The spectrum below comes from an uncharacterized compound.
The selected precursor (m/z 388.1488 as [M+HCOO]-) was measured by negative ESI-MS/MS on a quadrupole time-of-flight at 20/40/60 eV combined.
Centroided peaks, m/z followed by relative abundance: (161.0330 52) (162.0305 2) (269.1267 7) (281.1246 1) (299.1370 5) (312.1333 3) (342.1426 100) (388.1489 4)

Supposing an [M+HCOO]- ion, M works out to 388.1488 - 44.9982 = 343.1506 Da.
There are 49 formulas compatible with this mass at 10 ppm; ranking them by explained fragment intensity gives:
C14H17N9O2 +0.2 ppm, 100%
C16H20F3N3O2 -0.5 ppm, 100%
C14H25N5OS2 +1.6 ppm, 100%
C13H21N5O6 +4.1 ppm, 100%
C18H21N3O4 -7.6 ppm, 100%
The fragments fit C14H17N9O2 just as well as C16H20F3N3O2, but the true formula is C16H20F3N3O2 (-0.5 ppm, RDBE 7).
Interpreting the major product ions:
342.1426 C16H19F3N3O2-, loss of formic acid from the adduct (CH2O2)
299.1370 C15H18F3N2O-, loss of C2H3NO3
269.1267 C14H16F3N2-, loss of C3H5NO4
161.0330 C6H4F3N2-, loss of C11H17NO4
Fragment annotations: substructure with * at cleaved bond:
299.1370 *C1CCOC1C1CCN(c2ccnc(C(F)(F)F)c2)CC1
161.0330 *N(*)c1ccnc(C(F)(F)F)c1
Assigned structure NC(=O)C1CCOC1C1CCN(c2ccnc(C(F)(F)F)c2)CC1; molecular formula C16H20F3N3O2.
